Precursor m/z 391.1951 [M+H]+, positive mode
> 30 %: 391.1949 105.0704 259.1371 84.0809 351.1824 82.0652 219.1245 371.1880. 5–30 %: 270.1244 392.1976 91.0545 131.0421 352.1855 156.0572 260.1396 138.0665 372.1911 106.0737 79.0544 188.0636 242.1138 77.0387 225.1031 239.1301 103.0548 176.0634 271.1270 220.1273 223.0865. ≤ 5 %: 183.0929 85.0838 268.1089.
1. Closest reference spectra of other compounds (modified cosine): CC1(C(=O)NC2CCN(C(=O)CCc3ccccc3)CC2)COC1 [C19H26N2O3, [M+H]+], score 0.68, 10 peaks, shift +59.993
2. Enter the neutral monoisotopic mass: 390.1867
3. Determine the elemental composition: C20H24F2N4O2
4. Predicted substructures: amide; benzene ring; piperidine; pyrazole
5. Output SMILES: O=C(Cn1ccc(C(F)F)n1)NC1CCN(C(=O)CCc2ccccc2)CC1
6. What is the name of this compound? 2-[3-(difluoromethyl)-1H-pyrazol-1-yl]-N-[1-(3-phenylpropanoyl)piperidin-4-yl]acetamide
7. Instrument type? Bruker timsTOF Pro 2
8. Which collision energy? stepped 20/40/60 eV
9. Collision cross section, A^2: 185.5
